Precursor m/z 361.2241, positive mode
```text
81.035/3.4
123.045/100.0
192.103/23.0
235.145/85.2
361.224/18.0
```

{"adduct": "[M+H]+", "formula": "C19H28N4O3", "precursor_ion": "C19H29N4O3+", "smiles": "CCCCc1noc(CN2CCC(NC(=O)c3cc(C)oc3C)CC2)n1", "instrument": "Bruker timsTOF Pro 2", "collision_energy": "stepped 20/40/60 eV", "ccs": "195.5"}
